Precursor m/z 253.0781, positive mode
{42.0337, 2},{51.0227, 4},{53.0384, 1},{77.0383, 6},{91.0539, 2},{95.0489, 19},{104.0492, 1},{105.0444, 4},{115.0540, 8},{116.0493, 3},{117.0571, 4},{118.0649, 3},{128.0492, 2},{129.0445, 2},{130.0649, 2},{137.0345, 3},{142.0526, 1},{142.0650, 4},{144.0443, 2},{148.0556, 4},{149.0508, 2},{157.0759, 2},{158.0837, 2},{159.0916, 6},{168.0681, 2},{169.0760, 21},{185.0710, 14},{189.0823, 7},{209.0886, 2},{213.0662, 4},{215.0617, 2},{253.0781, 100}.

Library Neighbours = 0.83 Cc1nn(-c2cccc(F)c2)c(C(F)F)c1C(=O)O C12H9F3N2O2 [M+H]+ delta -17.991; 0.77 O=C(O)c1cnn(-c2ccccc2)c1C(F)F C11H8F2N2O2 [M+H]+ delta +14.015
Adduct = [M+H]+
Neutral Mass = 252.0710
Formula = C12H10F2N2O2
Diagnostic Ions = 77.0383 = phenyl
Smiles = Cc1nn(-c2ccccc2)c(C(F)F)c1C(=O)O
Name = 5-(difluoromethyl)-3-methyl-1-phenyl-1H-pyrazole-4-carboxylic acid
Instrument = Orbitrap ID-X
Collision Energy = stepped or merged NCE 20/45/60
